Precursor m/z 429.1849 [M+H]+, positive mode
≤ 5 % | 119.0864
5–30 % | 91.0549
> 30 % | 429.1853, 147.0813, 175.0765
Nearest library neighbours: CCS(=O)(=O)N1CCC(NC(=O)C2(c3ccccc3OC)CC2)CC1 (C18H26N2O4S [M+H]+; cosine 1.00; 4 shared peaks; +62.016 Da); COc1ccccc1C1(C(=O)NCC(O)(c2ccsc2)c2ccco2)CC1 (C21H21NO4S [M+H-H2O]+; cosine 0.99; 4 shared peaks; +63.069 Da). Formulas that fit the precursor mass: C23H28N2O4S (+1.5 ppm), C14H33N6O3PS2 (-4.0 ppm), C15H33ClN6O2S2 (-4.4 ppm), C16H29FN2O10 (-7.0 ppm), C19H29F4O4P (+8.6 ppm); 163 CHNOPSFCl formulas within 10 ppm. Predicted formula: C23H28N2O4S. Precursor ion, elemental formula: C23H29N2O4S+. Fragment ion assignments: 175.0765 C11H11O2+; 147.0813 C10H11O+; 91.0549 C7H7+. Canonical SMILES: COc1ccccc1C1(C(=O)NC2CCN(S(=O)(=O)c3ccc(C)cc3)CC2)CC1. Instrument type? Bruker timsTOF Pro 2. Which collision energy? 20 eV. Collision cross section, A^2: 202.4.
